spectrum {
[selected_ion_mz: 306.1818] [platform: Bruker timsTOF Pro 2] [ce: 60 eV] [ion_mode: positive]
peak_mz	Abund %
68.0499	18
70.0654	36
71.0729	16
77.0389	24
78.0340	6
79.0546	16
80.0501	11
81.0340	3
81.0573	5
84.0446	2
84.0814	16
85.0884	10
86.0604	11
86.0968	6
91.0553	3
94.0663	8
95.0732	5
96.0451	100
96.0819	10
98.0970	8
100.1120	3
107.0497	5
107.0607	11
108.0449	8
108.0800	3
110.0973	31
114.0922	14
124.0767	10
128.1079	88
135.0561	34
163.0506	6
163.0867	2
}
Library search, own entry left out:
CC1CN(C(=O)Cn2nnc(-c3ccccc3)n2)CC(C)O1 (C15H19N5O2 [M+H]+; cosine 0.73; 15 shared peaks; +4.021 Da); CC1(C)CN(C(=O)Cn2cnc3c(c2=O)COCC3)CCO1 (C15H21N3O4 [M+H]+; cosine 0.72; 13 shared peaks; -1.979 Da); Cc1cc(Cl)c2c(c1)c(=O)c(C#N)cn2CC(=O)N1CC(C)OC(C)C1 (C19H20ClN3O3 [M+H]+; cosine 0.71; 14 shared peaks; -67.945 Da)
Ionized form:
[M+H]+
What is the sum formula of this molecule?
C16H23N3O3
Annotated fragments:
135.0561 C7H7N2O+; 128.1079 C7H14NO+; 110.0973 C7H12N+; 96.0451 C5H6NO+; 84.0814 C5H10N+; 71.0729 C4H9N+; 70.0654 C4H8N+; 68.0499 C4H6N+
SMILES:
O=C(Cn1cnc(C2CCC2)cc1=O)N1CC(C)OC(C)C1
